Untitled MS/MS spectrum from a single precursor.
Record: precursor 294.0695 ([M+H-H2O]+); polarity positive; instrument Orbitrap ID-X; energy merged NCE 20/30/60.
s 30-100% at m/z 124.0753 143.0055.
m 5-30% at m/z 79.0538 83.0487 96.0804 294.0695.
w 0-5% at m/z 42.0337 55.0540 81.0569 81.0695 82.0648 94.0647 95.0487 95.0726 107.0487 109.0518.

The [M+H-H2O]+ assignment implies a neutral mass of 294.0695 + 17.0033 = 311.0728 Da.
Searched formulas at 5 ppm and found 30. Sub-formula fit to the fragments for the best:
C10H12F3N3O5 -0.4 ppm, 100%
C15H15ClFNO3 +1.1 ppm, 100%
C8H17N5O4S2 +1.9 ppm, 100%
C13H11F2N3O4 +3.3 ppm, 100%
Explained-intensity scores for C15H15ClFNO3 and C10H12F3N3O5 are indistinguishable; the molecular formula is C15H15ClFNO3 (+1.1 ppm, RDBE 8).
How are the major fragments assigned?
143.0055 C7H5ClF+, loss of C8H9NO2
124.0753 C7H10NO+, loss of C8H4ClFO
107.0487 C7H7O+, loss of C8H7ClFNO
96.0804 C6H10N+, loss of C9H4ClFO2
83.0487 C5H7O+, loss of C10H7ClFNO
81.0695 C6H9+, loss of C9H5ClFNO2
79.0538 C6H7+, loss of C9H7ClFNO2
Hence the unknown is CC(O)(CNC(=O)Cc1c(F)cccc1Cl)c1ccco1, corresponding to C15H15ClFNO3.
